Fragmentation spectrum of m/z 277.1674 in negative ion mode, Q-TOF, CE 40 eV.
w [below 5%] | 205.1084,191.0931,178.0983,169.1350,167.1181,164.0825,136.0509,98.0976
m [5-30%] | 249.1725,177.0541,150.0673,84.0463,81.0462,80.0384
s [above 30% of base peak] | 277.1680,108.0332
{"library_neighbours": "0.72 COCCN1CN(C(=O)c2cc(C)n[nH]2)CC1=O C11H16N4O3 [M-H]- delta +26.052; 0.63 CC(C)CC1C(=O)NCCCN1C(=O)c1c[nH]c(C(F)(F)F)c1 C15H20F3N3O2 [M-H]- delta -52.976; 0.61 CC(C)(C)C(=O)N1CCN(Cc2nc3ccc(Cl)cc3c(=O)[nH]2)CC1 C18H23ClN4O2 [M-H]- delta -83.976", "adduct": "[M-H]-", "formula": "C14H22N4O2", "precursor_ion": "C14H21N4O2-", "smiles": "Cc1[nH]ncc1C(=O)N1CCN(CC(C)C)C(=O)C1C", "name": "3-methyl-4-(5-methyl-1H-pyrazole-4-carbonyl)-1-(2-methylpropyl)piperazin-2-one"}
